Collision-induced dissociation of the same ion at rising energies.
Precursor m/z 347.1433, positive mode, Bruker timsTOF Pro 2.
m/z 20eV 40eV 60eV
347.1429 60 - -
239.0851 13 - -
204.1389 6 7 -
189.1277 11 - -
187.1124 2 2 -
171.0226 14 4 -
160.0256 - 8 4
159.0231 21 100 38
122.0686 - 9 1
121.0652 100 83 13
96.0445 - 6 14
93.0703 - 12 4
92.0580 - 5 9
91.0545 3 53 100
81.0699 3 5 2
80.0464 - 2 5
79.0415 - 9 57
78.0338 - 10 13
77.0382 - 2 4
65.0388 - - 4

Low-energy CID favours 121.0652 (C8H9O+), whereas high-energy CID favours 91.0545 (C7H7+).
How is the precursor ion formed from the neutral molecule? [M+H]+. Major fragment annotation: 239.0851 C11H15N2O2S+; 189.1277 C13H17O+; 121.0652 C8H9O+; 93.0703 C7H9+; 91.0545 C7H7+; 79.0415 C5H5N+; 78.0338 C5H4N+. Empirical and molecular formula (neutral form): C18H22N2O3S. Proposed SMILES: COc1ccccc1C1(CNS(=O)(=O)c2cccnc2)CCCC1.
